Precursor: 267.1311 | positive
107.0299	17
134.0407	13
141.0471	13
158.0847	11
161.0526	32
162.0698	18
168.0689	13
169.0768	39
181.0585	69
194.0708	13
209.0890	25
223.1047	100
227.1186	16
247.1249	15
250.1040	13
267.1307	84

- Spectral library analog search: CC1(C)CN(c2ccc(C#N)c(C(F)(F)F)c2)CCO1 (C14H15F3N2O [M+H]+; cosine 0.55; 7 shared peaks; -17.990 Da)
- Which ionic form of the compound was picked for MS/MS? [M+H]+
- Elemental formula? C14H16F2N2O
- Double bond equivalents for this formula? 7
- Compound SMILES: CC1CN(c2cccc(C(F)F)c2C#N)CCCO1
- Instrument: Bruker timsTOF Pro 2
- CE: stepped 20/40/60 eV
- Collision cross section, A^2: 156.6
